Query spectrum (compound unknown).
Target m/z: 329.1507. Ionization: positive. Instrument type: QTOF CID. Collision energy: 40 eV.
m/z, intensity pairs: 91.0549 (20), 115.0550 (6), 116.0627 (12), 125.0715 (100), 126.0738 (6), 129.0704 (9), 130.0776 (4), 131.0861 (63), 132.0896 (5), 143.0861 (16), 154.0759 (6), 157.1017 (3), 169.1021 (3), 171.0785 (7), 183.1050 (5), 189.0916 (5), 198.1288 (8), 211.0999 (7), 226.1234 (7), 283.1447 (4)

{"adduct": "[M+H]+", "formula": "C18H20N2O4", "smiles": "Cc1cccc(C2(C(=O)OCc3cc(=O)n(C)c(=O)n3C)CC2)c1"}
